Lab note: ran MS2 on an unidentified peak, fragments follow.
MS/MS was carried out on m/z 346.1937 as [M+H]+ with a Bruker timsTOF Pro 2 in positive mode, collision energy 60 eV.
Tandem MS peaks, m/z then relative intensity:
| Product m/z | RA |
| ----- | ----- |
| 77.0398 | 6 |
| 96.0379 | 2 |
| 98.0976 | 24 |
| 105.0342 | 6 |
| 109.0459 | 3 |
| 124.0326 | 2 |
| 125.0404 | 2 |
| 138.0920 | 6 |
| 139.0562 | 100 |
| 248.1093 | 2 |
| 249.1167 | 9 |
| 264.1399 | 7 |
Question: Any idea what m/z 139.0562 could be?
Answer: C8H8FO+
Question: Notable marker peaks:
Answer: 109.0459 = fluorobenzyl
Question: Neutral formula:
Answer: C19H24FN3O2
Question: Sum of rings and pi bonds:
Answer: 9
Question: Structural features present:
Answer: amide; methoxy; benzene ring; piperidine; pyrazole; aryl fluoride
Question: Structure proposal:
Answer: COc1ccc(CC(=O)N2CCCCC2Cn2cc(C)cn2)cc1F
